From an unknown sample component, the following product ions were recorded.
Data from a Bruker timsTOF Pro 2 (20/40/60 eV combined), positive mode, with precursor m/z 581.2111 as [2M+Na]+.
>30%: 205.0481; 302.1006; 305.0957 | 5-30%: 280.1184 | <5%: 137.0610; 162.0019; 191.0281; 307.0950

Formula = C14H17NO5
Smiles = COc1ccccc1OCC(=O)N(CC(=O)O)C1CC1
